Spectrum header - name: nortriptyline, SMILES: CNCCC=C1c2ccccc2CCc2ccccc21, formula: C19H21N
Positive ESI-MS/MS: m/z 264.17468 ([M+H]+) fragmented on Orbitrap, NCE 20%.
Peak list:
> 30 % | 91.05425,105.06994,117.06994,233.13279,264.17479
5–30 % | 70.06509,155.08565,191.08574
≤ 5 % | 178.07815,179.08592,205.10141,218.10944
